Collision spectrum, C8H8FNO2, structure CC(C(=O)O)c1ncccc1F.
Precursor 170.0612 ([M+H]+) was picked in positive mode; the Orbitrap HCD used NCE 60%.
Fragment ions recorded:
mz           INTENSITY    assignment
======================================
124.0562     100          C7H7FN+
114.0354     28
104.0498     17           C7H6N+
98.0404      12           C5H5FN+
51.0230      12
71.0293      12
95.0494      12
96.0247      10           C5H3FN+
97.0451      7
96.0447      7
76.0183      6            C5H2N+
84.0372      6
77.0387      3
54.0339      3
